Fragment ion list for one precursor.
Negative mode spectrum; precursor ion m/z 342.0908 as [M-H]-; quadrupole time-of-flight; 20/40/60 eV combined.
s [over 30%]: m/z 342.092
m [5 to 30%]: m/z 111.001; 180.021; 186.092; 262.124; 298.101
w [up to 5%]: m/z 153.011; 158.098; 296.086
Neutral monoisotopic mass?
343.0975
What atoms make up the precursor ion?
C19H17ClNO3-
Formula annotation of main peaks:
298.101 C18H17ClNO-; 262.124 C18H16NO-; 186.092 C12H12NO-; 180.021 C9H7ClNO-; 111.001 C6H4Cl-
What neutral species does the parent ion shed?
CO2 (carbon dioxide) to 298.101
What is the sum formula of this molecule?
C19H18ClNO3
Rings/DBs:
11
What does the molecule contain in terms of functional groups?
carboxylic acid; amide; benzene ring; piperidine; aryl chloride
Top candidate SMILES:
O=C(O)c1ccccc1C1CCN(C(=O)c2ccc(Cl)cc2)CC1
